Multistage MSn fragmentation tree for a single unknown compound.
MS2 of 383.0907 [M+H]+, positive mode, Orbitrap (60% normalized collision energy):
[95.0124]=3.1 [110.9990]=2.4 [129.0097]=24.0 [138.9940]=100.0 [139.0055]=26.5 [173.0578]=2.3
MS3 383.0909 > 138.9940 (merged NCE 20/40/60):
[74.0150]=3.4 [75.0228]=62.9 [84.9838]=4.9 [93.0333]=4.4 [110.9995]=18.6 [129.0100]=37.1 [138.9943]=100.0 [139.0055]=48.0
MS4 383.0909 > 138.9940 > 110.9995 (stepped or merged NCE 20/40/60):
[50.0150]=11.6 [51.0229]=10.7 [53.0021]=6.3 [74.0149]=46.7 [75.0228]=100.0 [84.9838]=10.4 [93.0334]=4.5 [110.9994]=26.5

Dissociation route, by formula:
C19H16ClN4O3+ -(C12H12N4O2)-> C7H4ClO+ -(CO)-> C6H4Cl+
Q: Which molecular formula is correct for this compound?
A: C19H15ClN4O3
Q: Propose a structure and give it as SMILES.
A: N#Cc1nc(-c2ccco2)oc1N1CCN(C(=O)c2cccc(Cl)c2)CC1
